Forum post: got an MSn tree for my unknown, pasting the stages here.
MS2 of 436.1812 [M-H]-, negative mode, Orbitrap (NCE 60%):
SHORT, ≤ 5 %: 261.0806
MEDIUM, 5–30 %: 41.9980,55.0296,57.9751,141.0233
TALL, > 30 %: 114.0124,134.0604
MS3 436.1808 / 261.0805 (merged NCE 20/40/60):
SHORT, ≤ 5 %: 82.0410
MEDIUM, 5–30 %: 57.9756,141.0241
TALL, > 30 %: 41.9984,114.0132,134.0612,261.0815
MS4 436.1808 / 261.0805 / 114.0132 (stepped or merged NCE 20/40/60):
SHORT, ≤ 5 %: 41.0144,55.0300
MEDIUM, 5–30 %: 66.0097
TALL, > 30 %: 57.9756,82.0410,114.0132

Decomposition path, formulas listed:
C23H26N5O2S-, minus C11H13NO gives C12H13N4OS-, minus C9H9NO gives C3H4N3S-
Which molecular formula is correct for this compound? C23H27N5O2S
Which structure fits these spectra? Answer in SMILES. CCc1cccc(C)c1NC(=O)CSc1nnc(CNC(=O)c2cccc(C)c2)n1C
